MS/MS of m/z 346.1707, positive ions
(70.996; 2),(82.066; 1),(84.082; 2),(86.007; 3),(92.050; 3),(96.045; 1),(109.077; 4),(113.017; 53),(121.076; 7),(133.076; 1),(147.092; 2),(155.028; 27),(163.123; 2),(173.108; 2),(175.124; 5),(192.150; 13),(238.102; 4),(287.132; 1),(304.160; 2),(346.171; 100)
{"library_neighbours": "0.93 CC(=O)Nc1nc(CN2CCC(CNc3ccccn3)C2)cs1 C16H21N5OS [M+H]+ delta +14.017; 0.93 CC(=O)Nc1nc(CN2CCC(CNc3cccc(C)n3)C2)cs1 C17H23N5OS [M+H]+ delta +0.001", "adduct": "[M+H]+", "formula": "C17H23N5OS", "fragments": "192.150 C11H18N3+, 175.124 C11H15N2+, 155.028 C6H7N2OS+, 121.076 C7H9N2+, 113.017 C4H5N2S+", "name": "N-{4-[(3-{[(4-methylpyridin-2-yl)amino]methyl}pyrrolidin-1-yl)methyl]-1,3-thiazol-2-yl}acetamide", "smiles": "CC(=O)Nc1nc(CN2CCC(CNc3cc(C)ccn3)C2)cs1", "instrument": "Bruker timsTOF Pro 2", "collision_energy": "stepped 20/40/60 eV", "ccs": "182.0"}
